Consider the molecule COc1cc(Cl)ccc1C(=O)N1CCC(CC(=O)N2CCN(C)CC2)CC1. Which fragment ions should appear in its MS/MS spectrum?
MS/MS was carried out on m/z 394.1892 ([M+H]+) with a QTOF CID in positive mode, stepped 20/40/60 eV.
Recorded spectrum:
         m/z  intensidade
=========================
    169.0063          100
    394.1895           57
    125.9874            7
    111.0002            6
    153.9825            2
    101.1081            2
CCS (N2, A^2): 189.8
